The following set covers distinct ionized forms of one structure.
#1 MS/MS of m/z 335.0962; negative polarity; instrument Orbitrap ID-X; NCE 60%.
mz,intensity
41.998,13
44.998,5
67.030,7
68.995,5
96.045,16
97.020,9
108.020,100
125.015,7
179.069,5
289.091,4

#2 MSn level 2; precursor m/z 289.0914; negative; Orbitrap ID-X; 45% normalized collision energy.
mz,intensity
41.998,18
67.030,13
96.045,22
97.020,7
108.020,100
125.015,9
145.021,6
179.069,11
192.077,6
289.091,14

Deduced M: 290.0980 from 335.0962 as [M+HCOO]-; 290.0987 from 289.0914 as [M-H]-.
1. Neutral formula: C11H13F3N4O2
2. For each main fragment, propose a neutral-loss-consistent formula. from the [M-H]- precursor, 192.077 C9H10N3O2-, 108.020 C4H2N3O-, 96.045 C5H6NO-, 67.030 C3H3N2-, 41.998 CNO-
3. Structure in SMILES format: O=C1CCCC(C(=O)Nc2cnn(CC(F)(F)F)c2)N1
